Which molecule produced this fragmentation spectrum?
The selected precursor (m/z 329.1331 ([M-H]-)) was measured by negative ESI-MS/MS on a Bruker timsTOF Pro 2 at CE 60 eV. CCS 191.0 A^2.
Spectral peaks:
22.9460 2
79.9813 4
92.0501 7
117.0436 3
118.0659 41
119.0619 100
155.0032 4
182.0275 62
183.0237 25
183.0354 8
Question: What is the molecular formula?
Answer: C18H22N2O2S
Question: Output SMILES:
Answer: CC(NC1CCCc2ccccc21)c1ccc(S(N)(=O)=O)cc1
